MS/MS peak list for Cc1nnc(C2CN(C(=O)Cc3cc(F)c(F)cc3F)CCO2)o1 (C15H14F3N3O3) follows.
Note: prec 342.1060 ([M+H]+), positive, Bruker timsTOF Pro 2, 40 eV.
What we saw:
mz,intensity,formula
72.045,9,C3H6NO+
85.040,15,C3H5N2O+
86.060,57,C4H8NO+
99.056,9,C4H7N2O+
111.056,4,C5H7N2O+
114.055,12,C5H8NO2+
128.082,10,C5H10N3O+
141.066,24,C6H9N2O2+
145.026,100,C7H4F3+
170.093,46,
216.064,7,C10H9F3NO+
258.074,10,C12H11F3NO2+
Ion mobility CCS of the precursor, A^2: 166.6
